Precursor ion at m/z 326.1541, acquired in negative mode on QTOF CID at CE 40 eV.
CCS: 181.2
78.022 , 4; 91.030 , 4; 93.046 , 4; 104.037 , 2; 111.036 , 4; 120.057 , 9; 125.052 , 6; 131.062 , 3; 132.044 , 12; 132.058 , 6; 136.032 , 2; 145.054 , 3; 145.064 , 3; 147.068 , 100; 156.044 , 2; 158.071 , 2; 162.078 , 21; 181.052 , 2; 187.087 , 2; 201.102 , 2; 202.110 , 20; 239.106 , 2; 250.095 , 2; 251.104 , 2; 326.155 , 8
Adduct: [M-H]-
Formula: C16H18FN7
Precursor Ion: C16H17FN7-
Fragments: 202.110 C10H12N5-; 162.078 C7H8N5-; 147.068 C7H7N4-
Smiles: CCc1nnc2ccc(NC3CCN(c4ncccc4F)C3)nn12
